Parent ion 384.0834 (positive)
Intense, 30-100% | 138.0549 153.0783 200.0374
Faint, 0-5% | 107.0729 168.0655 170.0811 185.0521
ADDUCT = [M+H]+
NEUTRAL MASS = 383.0751
CANDIDATE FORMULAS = C18H19ClFNO3S (+0.8 ppm), C21H12F3NO3 (-2.1 ppm), C16H15F2N3O4S (+2.6 ppm), C20H18NO3PS (+4.2 ppm); 82 CHNOPSFCl formulas within 5 ppm
FORMULA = C16H15F2N3O4S
FRAGMENTS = 200.0374 C8H10NO3S+; 153.0783 C8H11NO2+; 138.0549 C7H8NO2+; 107.0729 C7H9N+
GROUPS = methoxy, benzene ring, pyridine, imidazole
SMILES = COc1ccnc(C[S+]([O-])c2nc3ccc(OC(F)F)cc3[nH]2)c1OC
NAME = pantoprazole
INSTRUMENT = Orbitrap ID-X
COLLISION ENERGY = NCE 20%
